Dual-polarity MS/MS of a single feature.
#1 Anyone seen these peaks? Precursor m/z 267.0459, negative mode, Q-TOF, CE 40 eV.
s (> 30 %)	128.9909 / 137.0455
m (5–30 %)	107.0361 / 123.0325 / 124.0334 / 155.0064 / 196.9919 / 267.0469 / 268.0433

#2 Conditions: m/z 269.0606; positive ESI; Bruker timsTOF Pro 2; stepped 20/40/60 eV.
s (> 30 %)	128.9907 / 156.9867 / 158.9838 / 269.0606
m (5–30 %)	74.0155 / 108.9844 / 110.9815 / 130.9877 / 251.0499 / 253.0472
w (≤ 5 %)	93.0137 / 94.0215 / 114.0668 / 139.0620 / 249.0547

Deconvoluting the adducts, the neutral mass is 268.0532 from 267.0459 as [M-H]-; 268.0533 from 269.0606 as [M+H]+.
- Deduce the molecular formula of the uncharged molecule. C11H10ClFN4O
- Which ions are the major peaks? from the [M-H]- precursor, 137.0455 C5H5N4O-, 128.9909 C6H3ClF-, 107.0361 C4H3N4-
- Compound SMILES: Cc1nc(NC(=O)c2ccc(F)c(Cl)c2)n(C)n1
